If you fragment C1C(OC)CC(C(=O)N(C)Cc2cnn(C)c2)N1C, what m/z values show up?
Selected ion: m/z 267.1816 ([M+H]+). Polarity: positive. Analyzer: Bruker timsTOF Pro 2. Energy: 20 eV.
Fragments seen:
major, above 30% of base peak	114.0921 [C6H12NO+]	95.0609 [C5H7N2+]
moderate, 5-30%	171.1136 [C8H15N2O2+]	267.1822 [C13H23N4O2+]	82.0658 [C5H8N+]	112.0763 [C6H10NO+]
CCS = 161.6
